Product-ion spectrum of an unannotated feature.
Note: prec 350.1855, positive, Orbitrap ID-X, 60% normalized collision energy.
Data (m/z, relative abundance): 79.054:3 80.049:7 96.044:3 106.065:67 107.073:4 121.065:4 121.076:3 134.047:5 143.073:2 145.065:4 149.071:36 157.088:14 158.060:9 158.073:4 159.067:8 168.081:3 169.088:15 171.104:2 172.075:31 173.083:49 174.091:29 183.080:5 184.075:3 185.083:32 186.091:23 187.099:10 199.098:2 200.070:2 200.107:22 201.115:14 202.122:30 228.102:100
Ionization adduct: [M+H]+
How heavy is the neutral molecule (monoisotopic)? 349.1790
Fragment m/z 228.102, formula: C14H14NO2+
Provide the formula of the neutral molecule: C21H23N3O2
Unsaturation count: 12
Detected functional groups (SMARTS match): amide, methoxy, benzene ring, pyridine
Structure, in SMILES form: CCn1cc(-c2ccc(OC)cc2)cc1C(=O)NC(C)c1cccnc1
So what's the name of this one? 1-ETHYL-4-(4-METHOXYPHENYL)-N-[1-(PYRIDIN-3-YL)ETHYL]-1H-PYRROLE-2-CARBOXAMIDE
